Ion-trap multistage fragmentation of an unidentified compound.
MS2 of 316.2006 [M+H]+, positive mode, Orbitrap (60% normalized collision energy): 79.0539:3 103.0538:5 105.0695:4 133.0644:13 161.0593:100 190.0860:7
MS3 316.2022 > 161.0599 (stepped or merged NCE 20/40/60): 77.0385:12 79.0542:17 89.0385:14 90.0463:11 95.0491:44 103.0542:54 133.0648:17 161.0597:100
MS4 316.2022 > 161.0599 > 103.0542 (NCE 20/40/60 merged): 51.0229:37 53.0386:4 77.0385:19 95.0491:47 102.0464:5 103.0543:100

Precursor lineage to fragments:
C18H26N3O2+ -(C8H17N3)-> C10H9O2+ -(C2H2O2)-> C8H7+
Question: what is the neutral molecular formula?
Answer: C18H25N3O2
Question: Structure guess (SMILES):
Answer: COc1ccc(C(=O)N2CC3CCCC3(N)C2)c2c1CNCC2
